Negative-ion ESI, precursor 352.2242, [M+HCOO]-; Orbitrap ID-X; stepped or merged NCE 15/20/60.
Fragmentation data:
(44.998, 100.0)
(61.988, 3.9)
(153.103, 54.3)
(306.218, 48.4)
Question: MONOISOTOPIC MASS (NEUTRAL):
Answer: 307.2260
Question: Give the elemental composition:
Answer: C17H29N3O2
Question: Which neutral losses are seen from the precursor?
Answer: CH2O2 (formic acid from the adduct) to 306.218
Question: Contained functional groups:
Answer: amide; urea; pyrrolidine
Question: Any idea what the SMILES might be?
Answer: CC(NC(=O)N1CCCC1C(=O)NC1CC1)C1CCCCC1
